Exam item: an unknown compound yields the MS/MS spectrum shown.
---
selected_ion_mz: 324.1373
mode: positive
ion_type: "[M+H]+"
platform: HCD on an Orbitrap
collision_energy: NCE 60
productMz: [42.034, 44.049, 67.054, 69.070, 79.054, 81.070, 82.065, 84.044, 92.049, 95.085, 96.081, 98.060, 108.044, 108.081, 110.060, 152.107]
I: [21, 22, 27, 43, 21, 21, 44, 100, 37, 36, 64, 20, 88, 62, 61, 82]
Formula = C15H21N3O3S
Smiles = c1ccc(CS(=O)(=O)NC(=O)C2CC2C2CCNCC2)nc1
